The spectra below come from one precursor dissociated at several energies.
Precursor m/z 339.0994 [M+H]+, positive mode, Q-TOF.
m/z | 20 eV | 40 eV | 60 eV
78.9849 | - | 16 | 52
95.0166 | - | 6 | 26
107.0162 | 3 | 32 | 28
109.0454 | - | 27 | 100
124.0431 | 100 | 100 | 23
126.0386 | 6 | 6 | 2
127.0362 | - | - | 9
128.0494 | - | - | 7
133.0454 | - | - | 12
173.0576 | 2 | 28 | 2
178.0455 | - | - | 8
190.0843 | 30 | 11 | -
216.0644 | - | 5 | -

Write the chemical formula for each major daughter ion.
190.0843 C9H11F3N+; 173.0576 C9H8F3+; 124.0431 C3H10NO2S+; 107.0162 C3H7O2S+; 95.0166 C2H7O2S+; 78.9849 CH3O2S+
Elemental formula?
C13H17F3N2O3S
Give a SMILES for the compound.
CS(=O)(=O)CCNC(=O)NC(Cc1ccccc1)C(F)(F)F
